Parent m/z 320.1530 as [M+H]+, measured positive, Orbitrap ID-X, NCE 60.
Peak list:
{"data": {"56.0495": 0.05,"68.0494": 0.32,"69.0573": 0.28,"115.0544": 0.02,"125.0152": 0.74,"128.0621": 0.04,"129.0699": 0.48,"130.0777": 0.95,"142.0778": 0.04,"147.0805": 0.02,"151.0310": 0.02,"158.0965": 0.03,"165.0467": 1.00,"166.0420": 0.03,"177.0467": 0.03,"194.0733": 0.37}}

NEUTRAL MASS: 319.1451
PRECURSOR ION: C17H23ClN3O+
FRAGMENTS: 165.0467 C10H10Cl+; 130.0777 C10H10+; 125.0152 C7H6Cl+
DIAGNOSTIC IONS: 125.0152 = chlorobenzyl
FORMULA: C17H22ClN3O
RDBE: 8
GROUPS: tertiary amine; benzene ring; pyrrolidine; aryl chloride
SMILES: CC(C)(C)c1nnc(CN2CCCC2c2ccccc2Cl)o1
